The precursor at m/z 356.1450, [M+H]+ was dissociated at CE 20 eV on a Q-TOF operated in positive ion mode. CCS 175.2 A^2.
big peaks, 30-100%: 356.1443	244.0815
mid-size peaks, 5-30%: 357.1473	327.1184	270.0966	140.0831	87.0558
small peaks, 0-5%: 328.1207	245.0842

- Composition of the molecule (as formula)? C14H16F3N7O
- In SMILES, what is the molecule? c1(C)c(N2CC(N3CCNC3=O)C2)nn2c(C(F)(F)F)nnc2c1C
